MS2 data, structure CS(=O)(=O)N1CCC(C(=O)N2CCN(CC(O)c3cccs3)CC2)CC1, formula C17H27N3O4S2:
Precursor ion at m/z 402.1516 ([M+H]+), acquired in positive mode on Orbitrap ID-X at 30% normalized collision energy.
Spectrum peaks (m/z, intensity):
major: m/z 162.0583 [C6H12NO2S+] / 384.1411 [C17H26N3O3S2+]
moderate: m/z 190.0532 [C7H12NO3S+] / 194.0873 [C10H14N2S+] / 195.0951 [C10H15N2S+]
minor: m/z 108.0113 [C2H6NO2S+] / 259.1111 [C11H19N2O3S+] / 286.1225 [C12H20N3O3S+] / 341.0991 [C15H21N2O3S2+]
